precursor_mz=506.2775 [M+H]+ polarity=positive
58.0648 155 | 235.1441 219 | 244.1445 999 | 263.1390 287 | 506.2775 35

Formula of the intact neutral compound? C28H35N5O4. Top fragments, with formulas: 263.1390 C14H19N2O3+; 244.1445 C14H18N3O+; 235.1441 C13H19N2O2+; 58.0648 C3H8N+. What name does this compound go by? Capromorelin. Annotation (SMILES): CN1N=C2CCN(C(=O)C(COCc3ccccc3)NC(=O)C(C)(C)N)CC2(Cc2ccccc2)C1=O. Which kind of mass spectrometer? Orbitrap ID-X. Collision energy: NCE 20%.
